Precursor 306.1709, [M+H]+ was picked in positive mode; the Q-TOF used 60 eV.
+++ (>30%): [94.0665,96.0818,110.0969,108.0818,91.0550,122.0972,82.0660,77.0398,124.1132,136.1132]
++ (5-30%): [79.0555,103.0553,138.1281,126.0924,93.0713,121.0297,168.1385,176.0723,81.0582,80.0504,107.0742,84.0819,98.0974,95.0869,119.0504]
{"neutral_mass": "305.1627", "precursor_ion": "C17H24NO4+", "fragments": "122.0972 C8H12N+, 110.0969 C7H12N+, 108.0818 C7H10N+, 96.0818 C6H10N+, 94.0665 C6H8N+, 91.0550 C7H7+, 82.0660 C5H8N+, 77.0398 C6H5+", "diagnostic_ions": "77.0398 = phenyl", "formula": "C17H23NO4", "rdbe": "7", "smiles": "c1ccc(C(=O)O)cc1OCCN1CC(C)(C)C2COCC21"}
